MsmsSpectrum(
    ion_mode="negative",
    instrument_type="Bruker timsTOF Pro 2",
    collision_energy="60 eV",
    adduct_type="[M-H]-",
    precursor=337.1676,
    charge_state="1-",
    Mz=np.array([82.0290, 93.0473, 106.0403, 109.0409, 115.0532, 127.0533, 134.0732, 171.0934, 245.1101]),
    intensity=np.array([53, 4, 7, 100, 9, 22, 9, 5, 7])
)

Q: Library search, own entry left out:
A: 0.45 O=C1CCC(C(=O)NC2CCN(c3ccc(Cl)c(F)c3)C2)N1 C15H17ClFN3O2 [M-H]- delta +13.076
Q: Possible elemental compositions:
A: C19H22N4O2 (+1.8 ppm), C18H27ClN2O2 (-3.6 ppm), C13H24F2N4O4 (-5.0 ppm), C12H27N4O5P (+8.8 ppm); 38 CHNOPSFCl formulas within 10 ppm
Q: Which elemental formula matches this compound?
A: C19H22N4O2
Q: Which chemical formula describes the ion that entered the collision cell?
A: C19H21N4O2-
Q: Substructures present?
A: amide; lactam; benzene ring; pyrazole
Q: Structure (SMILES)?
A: O=C1CCC(C(=O)NC2CCCc3c2cnn3Cc2ccccc2)N1
